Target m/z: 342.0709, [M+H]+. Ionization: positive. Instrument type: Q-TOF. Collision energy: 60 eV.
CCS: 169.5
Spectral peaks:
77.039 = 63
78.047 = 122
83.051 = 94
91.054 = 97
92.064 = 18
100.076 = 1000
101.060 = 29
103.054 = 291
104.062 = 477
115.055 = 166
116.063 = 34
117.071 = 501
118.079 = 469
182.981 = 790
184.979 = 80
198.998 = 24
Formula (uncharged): C15H20BrNO3
Tentative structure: Cc1cc(CCC(=O)NC(C)CCC(=O)O)ccc1Br
